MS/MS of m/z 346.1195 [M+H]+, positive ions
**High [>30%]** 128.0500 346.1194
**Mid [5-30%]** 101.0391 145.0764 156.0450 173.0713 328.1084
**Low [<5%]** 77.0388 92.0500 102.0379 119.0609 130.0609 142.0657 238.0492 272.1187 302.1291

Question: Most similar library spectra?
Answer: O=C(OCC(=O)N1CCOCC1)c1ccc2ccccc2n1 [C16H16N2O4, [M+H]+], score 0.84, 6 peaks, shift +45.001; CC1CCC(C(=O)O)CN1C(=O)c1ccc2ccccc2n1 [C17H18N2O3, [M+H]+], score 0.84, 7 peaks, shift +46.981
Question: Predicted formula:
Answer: C20H15N3O3
Question: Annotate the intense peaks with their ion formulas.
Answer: 173.0713 C10H9N2O+, 156.0450 C10H6NO+, 128.0500 C9H6N+
Question: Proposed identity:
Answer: {7-methyl-4-oxo-4H-pyrido[1,2-a]pyrimidin-2-yl}methyl quinoline-2-carboxylate
Question: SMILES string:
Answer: Cc1ccc2nc(COC(=O)c3ccc4ccccc4n3)cc(=O)n2c1
Question: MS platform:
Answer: Bruker timsTOF Pro 2
Question: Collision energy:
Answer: 20/40/60 eV combined
Question: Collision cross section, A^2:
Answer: 180.4
